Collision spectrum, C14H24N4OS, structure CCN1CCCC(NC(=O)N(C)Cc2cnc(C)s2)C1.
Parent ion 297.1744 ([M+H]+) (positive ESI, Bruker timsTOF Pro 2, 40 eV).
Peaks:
mz <- c(70.995, 84.081, 110.097, 112.022, 112.113, 155.118)
ab <- c(3, 28, 3, 75, 100, 43)
